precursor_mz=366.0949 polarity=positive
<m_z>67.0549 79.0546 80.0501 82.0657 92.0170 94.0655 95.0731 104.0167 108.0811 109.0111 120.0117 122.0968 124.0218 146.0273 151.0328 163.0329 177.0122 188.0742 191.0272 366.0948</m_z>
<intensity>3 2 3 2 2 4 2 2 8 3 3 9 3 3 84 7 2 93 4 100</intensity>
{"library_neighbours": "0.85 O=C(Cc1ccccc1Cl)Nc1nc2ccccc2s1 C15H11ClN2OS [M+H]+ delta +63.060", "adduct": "[M+H]+", "formula": "C16H19N3O3S2", "fragments": "188.0742 C8H14NO2S+, 163.0329 C8H7N2S+, 151.0328 C7H7N2S+, 122.0968 C8H12N+, 108.0811 C7H10N+", "groups": "amide, sulfone, tertiary amine, benzene ring, thiazole", "smiles": "O=C(CN1CCS(=O)(=O)CC1C1CC1)Nc1nc2ccccc2s1", "instrument": "Bruker timsTOF Pro 2", "collision_energy": "stepped 20/40/60 eV", "ccs": "182.3"}
